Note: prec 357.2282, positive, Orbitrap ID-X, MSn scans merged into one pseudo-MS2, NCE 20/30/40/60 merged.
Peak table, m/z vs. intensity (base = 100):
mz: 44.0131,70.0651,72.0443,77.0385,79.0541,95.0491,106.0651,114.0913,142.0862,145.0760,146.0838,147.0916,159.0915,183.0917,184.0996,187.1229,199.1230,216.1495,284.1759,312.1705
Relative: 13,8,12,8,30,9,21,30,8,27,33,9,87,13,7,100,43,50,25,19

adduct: [M+H]+
formula: C20H28N4O2
smiles: CCNC(=O)CCCC(=O)N1CCCC(c2nc3ccc(C)cc3[nH]2)C1
